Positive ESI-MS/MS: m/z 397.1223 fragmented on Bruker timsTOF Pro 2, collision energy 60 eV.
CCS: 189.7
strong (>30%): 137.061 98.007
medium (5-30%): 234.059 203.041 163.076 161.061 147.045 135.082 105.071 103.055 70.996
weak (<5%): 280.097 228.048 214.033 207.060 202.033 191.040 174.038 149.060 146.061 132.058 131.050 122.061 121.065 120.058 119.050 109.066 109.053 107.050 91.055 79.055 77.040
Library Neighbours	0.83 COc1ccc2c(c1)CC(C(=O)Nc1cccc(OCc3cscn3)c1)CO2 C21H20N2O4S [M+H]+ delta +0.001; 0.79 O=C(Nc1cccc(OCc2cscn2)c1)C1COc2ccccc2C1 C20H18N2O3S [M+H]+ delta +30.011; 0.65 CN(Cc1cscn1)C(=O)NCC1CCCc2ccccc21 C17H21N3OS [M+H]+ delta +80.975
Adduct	[M+H]+
Candidate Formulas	C21H20N2O4S (+1.6 ppm), C20H22ClFO5 (+2.6 ppm), C13H25Cl2F3N4S (+5.3 ppm), C14H22F5O5P (+6.4 ppm); 183 CHNOPSFCl formulas within 10 ppm
Formula	C21H20N2O4S
Fragments	163.076 C10H11O2+, 161.061 C10H9O2+, 147.045 C9H7O2+, 137.061 C8H9O2+, 135.082 C9H11O+, 105.071 C8H9+, 103.055 C8H7+, 98.007 C4H4NS+
Diagnostic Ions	77.040 = phenyl
Smiles	COc1ccc2c(c1)OCC(C(=O)Nc1cccc(OCc3cscn3)c1)C2
